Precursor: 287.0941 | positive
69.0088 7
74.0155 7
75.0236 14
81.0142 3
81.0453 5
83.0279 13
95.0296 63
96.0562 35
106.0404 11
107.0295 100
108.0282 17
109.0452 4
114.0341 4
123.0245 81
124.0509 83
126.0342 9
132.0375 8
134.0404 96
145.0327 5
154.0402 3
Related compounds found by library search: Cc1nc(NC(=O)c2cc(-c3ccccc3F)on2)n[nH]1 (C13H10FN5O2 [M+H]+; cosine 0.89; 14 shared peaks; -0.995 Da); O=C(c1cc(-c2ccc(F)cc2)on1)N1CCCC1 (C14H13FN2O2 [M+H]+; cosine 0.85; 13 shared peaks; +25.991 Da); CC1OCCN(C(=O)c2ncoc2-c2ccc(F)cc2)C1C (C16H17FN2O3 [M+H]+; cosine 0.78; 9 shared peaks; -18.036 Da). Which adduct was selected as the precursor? [M+H]+. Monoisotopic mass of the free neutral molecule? 286.0866. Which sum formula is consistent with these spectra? C14H11FN4O2. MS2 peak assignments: 134.0404 C8H5FN+; 126.0342 C9H4N+; 124.0509 C5H6N3O+; 106.0404 C5H4N3+; 95.0296 C6H4F+. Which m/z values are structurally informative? 109.0452 = fluorobenzyl. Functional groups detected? amide, benzene ring, pyrazole, aryl fluoride. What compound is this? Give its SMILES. Cc1cc(NC(=O)c2cc(-c3ccccc3F)on2)[nH]n1. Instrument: Bruker timsTOF Pro 2. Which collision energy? 60 eV. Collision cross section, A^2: 167.8.
